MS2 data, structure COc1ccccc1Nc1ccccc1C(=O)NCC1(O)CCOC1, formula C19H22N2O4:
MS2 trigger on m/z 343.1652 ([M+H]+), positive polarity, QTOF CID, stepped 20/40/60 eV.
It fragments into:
# intense (over 30%)
183.068 [C12H9NO+]; 211.063 [C13H9NO2+]; 226.087 [C14H12NO2+]
# moderate (5 to 30%)
154.066 [C11H8N+]; 155.073 [C11H9N+]; 343.166 [C19H23N2O4+]
# faint (up to 5%)
129.058 [C9H7N+]; 182.060 [C12H8NO+]
Ion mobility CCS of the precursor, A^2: 185.4
